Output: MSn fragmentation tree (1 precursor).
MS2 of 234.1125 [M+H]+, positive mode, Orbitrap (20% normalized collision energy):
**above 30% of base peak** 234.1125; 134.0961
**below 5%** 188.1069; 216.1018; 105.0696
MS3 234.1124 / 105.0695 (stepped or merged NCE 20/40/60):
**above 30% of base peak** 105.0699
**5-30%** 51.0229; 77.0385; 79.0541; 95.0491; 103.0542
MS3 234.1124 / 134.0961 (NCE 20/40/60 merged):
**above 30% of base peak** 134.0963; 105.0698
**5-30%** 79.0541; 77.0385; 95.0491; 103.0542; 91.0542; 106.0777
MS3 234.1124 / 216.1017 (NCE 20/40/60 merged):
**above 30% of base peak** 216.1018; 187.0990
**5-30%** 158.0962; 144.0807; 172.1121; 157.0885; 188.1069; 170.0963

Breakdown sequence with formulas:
C13H16NO3+, minus C5H7NO3 gives C8H9+
C13H16NO3+, minus C4H4O3 gives C9H12N+
C13H16NO3+, minus H2O gives C13H14NO2+
What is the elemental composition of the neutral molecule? C13H15NO3. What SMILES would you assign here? Cc1cccc(N2CC(C(=O)O)CC2=O)c1C.
